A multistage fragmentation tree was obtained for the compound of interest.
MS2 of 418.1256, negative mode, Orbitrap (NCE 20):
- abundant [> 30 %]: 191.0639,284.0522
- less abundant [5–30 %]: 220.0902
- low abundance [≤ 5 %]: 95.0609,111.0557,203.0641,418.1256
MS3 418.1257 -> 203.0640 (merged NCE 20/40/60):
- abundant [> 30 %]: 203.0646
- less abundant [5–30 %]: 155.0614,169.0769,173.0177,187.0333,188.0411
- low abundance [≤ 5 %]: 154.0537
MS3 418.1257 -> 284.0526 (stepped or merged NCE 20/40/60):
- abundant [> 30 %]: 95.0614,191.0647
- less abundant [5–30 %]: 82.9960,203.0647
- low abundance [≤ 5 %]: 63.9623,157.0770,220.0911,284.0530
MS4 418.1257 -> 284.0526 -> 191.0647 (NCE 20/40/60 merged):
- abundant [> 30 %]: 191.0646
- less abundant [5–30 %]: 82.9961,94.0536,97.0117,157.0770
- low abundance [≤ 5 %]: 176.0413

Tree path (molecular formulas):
C20H24N3O3S2- -(C9H13NO3S)-> C11H11N2S-
C20H24N3O3S2- -(C9H10O)-> C11H14N3O2S2- -(CH3NO2S)-> C10H11N2S-
Precursor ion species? [M-H]-
From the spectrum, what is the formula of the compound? C20H25N3O3S2
Candidate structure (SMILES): COc1ccc(CCS(=O)(=O)NCC(c2ccsc2)n2nc(C)cc2C)cc1
